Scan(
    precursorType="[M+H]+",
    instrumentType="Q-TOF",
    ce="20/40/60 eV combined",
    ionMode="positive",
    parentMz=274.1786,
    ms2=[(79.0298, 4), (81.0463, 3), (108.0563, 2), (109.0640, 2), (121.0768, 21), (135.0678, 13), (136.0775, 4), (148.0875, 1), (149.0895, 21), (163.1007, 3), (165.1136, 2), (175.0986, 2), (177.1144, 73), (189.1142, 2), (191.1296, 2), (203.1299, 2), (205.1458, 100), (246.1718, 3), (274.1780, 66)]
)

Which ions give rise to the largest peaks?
205.1458 C11H17N4+; 177.1144 C9H13N4+; 135.0678 C6H7N4+; 121.0768 C7H9N2+; 79.0298 C4H3N2+
Predicted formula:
C13H19N7
What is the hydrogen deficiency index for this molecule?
8
What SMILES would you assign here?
n1(CCCNc2cc(N3CCCC3)ncn2)ccnn1
